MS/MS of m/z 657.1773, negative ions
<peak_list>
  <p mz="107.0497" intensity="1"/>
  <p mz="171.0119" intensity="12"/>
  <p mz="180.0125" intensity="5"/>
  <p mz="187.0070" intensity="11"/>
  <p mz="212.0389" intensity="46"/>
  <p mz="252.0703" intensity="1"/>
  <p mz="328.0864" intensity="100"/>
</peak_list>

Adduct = [2M-H]-
Formula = C14H19NO6S
Precursor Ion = C28H37N2O12S2-
Fragments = 328.0864 C14H18NO6S-, 212.0389 C9H10NO3S-, 171.0119 C7H7O3S-
Smiles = COc1ccccc1S(=O)(=O)N1CC(C)(C)OCC1C(=O)O
Instrument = Bruker timsTOF Pro 2
Collision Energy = stepped 20/40/60 eV
Ccs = 234.4
